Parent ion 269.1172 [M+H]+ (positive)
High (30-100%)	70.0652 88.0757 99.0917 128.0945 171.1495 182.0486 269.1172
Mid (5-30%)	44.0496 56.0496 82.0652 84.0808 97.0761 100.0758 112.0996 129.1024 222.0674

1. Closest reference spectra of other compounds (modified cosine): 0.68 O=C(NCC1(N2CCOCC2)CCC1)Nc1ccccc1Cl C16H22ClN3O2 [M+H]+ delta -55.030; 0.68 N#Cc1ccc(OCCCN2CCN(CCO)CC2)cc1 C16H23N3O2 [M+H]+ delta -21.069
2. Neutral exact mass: 268.1093
3. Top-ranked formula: C9H20N2O5S
4. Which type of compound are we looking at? Diazinanes / Piperazines
5. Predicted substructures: alcohol; tertiary amine; sulfonic acid; piperazine
6. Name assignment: HEPPSO
7. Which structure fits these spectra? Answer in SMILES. C(CO)N1CCN(CC(O)CS(=O)(=O)O)CC1
8. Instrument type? Orbitrap ID-X
9. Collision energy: 45% (normalized)
